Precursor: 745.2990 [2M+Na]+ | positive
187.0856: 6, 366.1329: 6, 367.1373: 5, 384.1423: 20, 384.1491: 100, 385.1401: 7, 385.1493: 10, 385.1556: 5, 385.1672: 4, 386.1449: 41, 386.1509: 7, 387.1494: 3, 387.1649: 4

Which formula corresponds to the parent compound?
C19H24ClN3O2
Substructures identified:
amide; alcohol; benzene ring; piperidine; imidazole; aryl chloride
SMILES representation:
CCCC1(O)CCN(C(=O)c2nc(-c3cccc(Cl)c3)[nH]c2C)CC1
Which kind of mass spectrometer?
Bruker timsTOF Pro 2
Energy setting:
60 eV
Collision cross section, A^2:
278.3
